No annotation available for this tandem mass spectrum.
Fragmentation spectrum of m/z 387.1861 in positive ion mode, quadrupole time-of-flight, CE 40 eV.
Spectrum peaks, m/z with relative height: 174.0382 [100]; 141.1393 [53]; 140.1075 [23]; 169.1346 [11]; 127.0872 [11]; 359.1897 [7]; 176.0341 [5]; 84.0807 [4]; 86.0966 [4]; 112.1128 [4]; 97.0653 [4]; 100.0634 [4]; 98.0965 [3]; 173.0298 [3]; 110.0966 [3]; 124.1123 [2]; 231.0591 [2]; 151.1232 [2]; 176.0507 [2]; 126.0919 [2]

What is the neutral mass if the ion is [M+H]+? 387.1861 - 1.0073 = 386.1788 Da.
Taking C20H26N4O2S from the 90 candidates at 10 ppm (+3.0 ppm error, RDBE 10).
Key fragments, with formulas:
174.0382 C10H8NS+, loss of C10H19N3O2
169.1346 C9H17N2O+, loss of C11H10N2OS
141.1393 C8H17N2+, loss of C12H10N2O2S
140.1075 C8H14NO+, loss of C12H13N3OS
127.0872 C6H11N2O+, loss of C14H16N2OS
Structure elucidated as CCCC1(C)C(=O)NCCN1CC(=O)NC(c1ccccc1)c1nccs1; its formula is C20H26N4O2S.
